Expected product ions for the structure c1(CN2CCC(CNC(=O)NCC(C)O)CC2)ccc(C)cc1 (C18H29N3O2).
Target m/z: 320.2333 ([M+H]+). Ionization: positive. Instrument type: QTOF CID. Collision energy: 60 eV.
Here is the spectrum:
105.0707 999 C8H9+
77.0400 189 C6H5+
79.0557 181 C6H7+
103.0554 161 C8H7+
